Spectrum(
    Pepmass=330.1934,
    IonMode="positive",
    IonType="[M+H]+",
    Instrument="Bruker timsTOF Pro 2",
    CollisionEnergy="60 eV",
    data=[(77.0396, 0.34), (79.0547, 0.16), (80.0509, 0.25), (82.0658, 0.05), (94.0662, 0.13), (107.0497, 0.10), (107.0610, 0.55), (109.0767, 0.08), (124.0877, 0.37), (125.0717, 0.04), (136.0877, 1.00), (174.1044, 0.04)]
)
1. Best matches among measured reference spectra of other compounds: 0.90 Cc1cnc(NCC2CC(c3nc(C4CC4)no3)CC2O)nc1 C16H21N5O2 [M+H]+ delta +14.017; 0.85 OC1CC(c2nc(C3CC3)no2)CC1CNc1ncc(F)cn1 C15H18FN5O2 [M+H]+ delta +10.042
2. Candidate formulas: C12H26F3N5S (+0.1 ppm), C9H25ClFN9O (+2.0 ppm), C17H23N5O2 (+2.9 ppm), C13H28FNO7 (+3.5 ppm); 25 CHNOPSFCl formulas within 10 ppm
3. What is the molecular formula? C17H23N5O2
4. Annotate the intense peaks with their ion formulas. 136.0877 C7H10N3+; 124.0877 C6H10N3+; 107.0610 C6H7N2+
5. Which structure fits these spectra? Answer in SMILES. Cc1cnc(NCC2CC(c3nc(C4CC4)no3)CC2O)nc1C
